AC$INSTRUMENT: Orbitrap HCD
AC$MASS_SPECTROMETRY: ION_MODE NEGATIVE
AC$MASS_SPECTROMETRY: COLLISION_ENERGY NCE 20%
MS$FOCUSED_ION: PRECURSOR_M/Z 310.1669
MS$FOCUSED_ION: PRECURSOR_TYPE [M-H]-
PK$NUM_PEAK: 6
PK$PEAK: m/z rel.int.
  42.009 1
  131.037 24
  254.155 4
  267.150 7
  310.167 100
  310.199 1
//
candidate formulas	C13H26FNO6 (-0.8 ppm), C17H21N5O (-1.4 ppm), C16H25NO5 (+2.9 ppm); 9 CHNOPSFCl formulas within 5 ppm
formula	C17H21N5O
precursor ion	C17H20N5O-
smiles	O=C(Nc1ccccc1-c1nn[nH]n1)C1CCC(C2CC2)CC1
